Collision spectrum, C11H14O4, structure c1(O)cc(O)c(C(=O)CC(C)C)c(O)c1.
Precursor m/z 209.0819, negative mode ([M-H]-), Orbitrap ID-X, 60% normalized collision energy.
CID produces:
m/z 41.003 42, 57.034 19, 59.014 11, 63.024 7, 65.003 40, 81.034 100, 81.071 3, 83.014 18, 83.050 4, 96.022 5, 99.081 7, 101.061 8, 107.014 10, 122.037 7, 123.082 28, 124.017 6, 125.024 4, 125.061 55, 151.004 6, 165.092 18
